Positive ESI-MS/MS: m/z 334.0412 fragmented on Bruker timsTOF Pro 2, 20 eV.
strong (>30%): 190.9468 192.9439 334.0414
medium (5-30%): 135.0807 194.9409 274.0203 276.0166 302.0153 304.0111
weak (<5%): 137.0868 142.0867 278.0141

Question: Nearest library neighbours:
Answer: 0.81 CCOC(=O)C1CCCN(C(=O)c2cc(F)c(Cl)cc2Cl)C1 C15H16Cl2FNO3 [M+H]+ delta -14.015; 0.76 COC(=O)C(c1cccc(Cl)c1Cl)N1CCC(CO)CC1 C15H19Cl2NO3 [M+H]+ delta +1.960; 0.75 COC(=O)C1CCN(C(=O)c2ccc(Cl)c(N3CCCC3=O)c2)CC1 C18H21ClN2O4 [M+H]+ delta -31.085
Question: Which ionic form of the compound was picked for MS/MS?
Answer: [M+H]+
Question: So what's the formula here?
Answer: C14H14Cl2FNO3
Question: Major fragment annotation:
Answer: 302.0153 C13H11Cl2FNO2+; 274.0203 C12H11Cl2FNO+; 190.9468 C7H2Cl2FO+; 142.0867 C7H12NO2+
Question: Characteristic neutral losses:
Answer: CH4O (methanol) to 302.0153
Question: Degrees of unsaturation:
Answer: 7
Question: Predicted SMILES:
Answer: C1CC(C(=O)OC)CCN1C(=O)c1cc(F)c(Cl)cc1Cl
Question: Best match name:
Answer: methyl 1-(2,4-dichloro-5-fluorobenzoyl)piperidine-4-carboxylate
